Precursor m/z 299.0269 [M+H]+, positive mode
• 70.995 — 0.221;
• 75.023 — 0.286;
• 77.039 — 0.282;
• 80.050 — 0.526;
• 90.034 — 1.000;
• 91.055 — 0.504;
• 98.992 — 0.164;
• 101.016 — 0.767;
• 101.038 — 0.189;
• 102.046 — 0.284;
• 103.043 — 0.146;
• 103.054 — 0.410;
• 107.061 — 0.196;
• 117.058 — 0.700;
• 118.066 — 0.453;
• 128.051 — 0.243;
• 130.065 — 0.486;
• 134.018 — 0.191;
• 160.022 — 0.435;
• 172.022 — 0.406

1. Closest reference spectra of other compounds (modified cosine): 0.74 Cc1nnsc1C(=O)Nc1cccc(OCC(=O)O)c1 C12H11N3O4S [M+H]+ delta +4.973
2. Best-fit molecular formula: C10H10N4O3S2
3. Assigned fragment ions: 101.016 C3H5N2S+, 90.034 C6H4N+, 75.023 C6H3+
4. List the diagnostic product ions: 77.039 = phenyl
5. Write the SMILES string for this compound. Cc1nnsc1C(=O)Nc1ccc(S(N)(=O)=O)cc1
6. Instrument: Bruker timsTOF Pro 2
7. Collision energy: 60 eV
8. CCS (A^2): 167.6
